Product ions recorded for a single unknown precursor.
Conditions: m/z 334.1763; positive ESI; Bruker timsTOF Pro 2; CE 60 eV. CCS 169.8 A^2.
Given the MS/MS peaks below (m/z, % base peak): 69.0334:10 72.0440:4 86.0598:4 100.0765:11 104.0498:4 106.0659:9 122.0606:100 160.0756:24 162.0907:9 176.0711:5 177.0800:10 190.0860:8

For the [M+H]+ case the neutral comes to 334.1763 - 1.0073 = 333.1690 Da.
Elemental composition C17H23N3O4 (+0.5 ppm, RDBE 8), picked from 33 formulas within 10 ppm.
Identify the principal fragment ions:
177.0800 C10H11NO2+, loss of C7H13N2O2
160.0756 C10H10NO+, loss of C7H14N2O3
122.0606 C7H8NO+, loss of C10H16N2O3
100.0765 C5H10NO+, loss of C12H14N2O3; methylene-morpholinium
69.0334 C4H5O+, loss of C13H19N3O3
Candidate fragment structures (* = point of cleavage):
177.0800 *Oc1ccc(N2CCCC2=O)cc1
160.0756 *c1ccc(N2CCCC2=O)cc1
69.0334 *CCCC(*)=O
Annotated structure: 1-(4-{2-[2-(aminomethyl)morpholin-4-yl]-2-oxoethoxy}phenyl)pyrrolidin-2-one (C17H23N3O4), NCC1CN(C(=O)COc2ccc(N3CCCC3=O)cc2)CCO1
